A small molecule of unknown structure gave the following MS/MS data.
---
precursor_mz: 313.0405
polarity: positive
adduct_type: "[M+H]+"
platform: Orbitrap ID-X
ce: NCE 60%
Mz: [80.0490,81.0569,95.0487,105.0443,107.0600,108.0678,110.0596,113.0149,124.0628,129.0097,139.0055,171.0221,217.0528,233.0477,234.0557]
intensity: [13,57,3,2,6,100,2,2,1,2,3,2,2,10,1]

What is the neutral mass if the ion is [M+H]+? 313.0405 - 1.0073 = 312.0332 Da.
formula_candidates=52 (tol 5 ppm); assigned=C13H13ClN2O3S; error=-1.0 ppm; rdbe=8
The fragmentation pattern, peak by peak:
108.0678 C6H8N2+, loss of C7H6ClO3S
107.0600 C6H7N2+, loss of C7H7ClO3S
80.0490 C5H6N+, loss of C8H8ClNO3S
Fragment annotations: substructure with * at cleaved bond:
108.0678 *Nc1ccnc(C)c1
107.0600 *Nc1ccnc(C)c1
80.0490 *c1ccnc(*)c1
What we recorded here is 5-chloro-2-methoxy-N-(2-methylpyridin-4-yl)benzene-1-sulfonamide, with formula C13H13ClN2O3S and SMILES COc1ccc(Cl)cc1S(=O)(=O)Nc1ccnc(C)c1.
